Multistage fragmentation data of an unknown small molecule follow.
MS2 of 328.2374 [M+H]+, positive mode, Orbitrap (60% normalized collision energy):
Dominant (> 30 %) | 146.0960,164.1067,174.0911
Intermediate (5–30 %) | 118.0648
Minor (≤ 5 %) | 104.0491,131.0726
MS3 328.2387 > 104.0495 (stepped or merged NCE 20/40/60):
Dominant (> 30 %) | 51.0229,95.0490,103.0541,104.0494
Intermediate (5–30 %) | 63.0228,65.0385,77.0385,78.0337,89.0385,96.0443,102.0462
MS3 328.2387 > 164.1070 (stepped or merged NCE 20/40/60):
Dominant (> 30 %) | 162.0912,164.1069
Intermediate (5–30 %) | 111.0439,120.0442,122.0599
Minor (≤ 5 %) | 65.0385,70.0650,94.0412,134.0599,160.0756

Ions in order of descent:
C20H30N3O+ -(C13H24N2O)-> C7H6N+
C20H30N3O+ -(C10H16N2)-> C10H14NO+
FORMULA	C20H29N3O
SMILES	O=C(c1cccc(N2CCCC2)c1)N1CCCC(C2CCNC2)C1
